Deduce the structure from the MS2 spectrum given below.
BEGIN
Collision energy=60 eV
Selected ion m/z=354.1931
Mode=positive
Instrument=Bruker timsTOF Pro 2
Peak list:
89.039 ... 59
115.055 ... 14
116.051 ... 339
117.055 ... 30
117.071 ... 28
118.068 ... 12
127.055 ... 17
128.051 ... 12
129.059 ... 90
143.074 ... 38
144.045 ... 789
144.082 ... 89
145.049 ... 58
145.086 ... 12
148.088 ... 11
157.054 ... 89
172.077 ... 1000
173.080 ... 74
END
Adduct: [M+H]+
Formula: C19H23N5O2
Smiles: N(CC1CC(c2nnc[nH]2)CC1O)C(=O)c1cn(CC)c2ccccc12
